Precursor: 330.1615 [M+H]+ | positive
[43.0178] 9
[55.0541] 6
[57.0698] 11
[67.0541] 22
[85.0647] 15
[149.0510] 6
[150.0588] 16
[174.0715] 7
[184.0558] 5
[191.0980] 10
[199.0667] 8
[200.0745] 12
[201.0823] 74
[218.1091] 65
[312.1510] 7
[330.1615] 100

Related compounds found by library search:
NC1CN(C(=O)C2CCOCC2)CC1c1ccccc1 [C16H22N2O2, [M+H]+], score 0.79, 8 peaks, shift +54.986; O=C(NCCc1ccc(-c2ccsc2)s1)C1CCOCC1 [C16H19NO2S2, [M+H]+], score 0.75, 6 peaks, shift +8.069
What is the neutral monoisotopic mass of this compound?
329.1540
Which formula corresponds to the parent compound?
C18H20FN3O2
Give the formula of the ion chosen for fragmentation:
C18H21FN3O2+
Major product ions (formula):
218.1091 C12H13FN3+, 201.0823 C12H10FN2+, 200.0745 C12H9FN2+, 85.0647 C5H9O+, 67.0541 C5H7+
Double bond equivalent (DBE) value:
10
What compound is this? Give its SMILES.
O=C(Nc1nn(-c2ccc(F)cc2)c2c1CCC2)C1CCOCC1
Which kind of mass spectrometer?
Orbitrap ID-X, MSn scans merged into one pseudo-MS2
Which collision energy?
merged NCE 20/40/45/60
